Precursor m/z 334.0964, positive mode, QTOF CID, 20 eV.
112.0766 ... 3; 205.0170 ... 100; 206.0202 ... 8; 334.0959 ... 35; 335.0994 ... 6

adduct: [M+H]+
formula: C16H16ClN3O3
smiles: c1(Cl)ccccc1-n1cc(C(=O)N2CCC(C(=O)O)CC2)cn1
